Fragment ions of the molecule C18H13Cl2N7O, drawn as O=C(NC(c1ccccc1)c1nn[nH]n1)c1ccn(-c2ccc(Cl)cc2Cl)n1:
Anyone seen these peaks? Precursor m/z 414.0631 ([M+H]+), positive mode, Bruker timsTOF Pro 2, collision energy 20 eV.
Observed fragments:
77.038 59 C6H5+
103.054 891
131.061 988
237.995 50 C10H6Cl2N3+
238.978 999 C10H5Cl2N2O+
256.004 983 C10H8Cl2N3O+
344.035 536 C17H12Cl2N3O+
Collision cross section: 198.5
